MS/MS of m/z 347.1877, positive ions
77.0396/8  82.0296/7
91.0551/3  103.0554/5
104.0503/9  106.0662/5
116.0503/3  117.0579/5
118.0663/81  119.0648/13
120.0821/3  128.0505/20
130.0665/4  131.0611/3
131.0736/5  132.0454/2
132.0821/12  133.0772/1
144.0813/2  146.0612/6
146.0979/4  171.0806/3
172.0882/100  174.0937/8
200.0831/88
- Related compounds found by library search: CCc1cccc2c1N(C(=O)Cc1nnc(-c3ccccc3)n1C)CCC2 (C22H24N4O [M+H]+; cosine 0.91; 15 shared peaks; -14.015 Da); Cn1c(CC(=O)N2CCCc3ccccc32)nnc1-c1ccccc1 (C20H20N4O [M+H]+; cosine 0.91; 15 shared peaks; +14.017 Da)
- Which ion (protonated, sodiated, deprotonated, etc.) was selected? [M+H]+
- Which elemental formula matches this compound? C21H22N4O
- PRECURSOR_FORMULA: C21H23N4O+
- Structure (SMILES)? CC1CCN(C(=O)Cc2nnc(-c3ccccc3)n2C)c2ccccc21
- Instrument: Bruker timsTOF Pro 2
- Energy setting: 60 eV
- CCS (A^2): 189.0
